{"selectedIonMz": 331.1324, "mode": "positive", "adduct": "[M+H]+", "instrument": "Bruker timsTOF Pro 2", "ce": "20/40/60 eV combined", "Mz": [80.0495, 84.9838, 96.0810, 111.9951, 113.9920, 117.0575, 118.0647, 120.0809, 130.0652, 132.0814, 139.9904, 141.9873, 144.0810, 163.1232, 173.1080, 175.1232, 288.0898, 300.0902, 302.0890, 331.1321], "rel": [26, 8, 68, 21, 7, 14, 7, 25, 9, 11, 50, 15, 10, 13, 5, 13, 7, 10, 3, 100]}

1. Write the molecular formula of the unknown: C17H19ClN4O
2. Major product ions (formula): 139.9904 C6H3ClNO+, 96.0810 C6H10N+, 80.0495 C5H6N+
3. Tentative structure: CN1CCC(CNC(=O)c2ccncc2Cl)C1c1cccnc1
4. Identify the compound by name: 3-chloro-N-{[(2R,3S)-1-methyl-2-(pyridin-3-yl)pyrrolidin-3-yl]methyl}pyridine-4-carboxamide
